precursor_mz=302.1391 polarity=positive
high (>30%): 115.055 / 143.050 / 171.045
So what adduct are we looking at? [M+H]+
Candidate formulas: C17H19NO4 (+1.4 ppm), C8H24N5O3PS (-6.4 ppm), C10H16FN7O3 (+6.5 ppm); 32 CHNOPSFCl formulas within 10 ppm
Elemental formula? C17H19NO4
Exercise: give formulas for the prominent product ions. 171.045 C11H7O2+; 143.050 C10H7O+; 115.055 C9H7+
What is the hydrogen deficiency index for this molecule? 9
Putative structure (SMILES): COC(=O)C(NC(=O)c1cccc(-c2ccoc2)c1)C(C)C
Instrument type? Bruker timsTOF Pro 2
Energy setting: 40 eV
CCS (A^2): 172.2
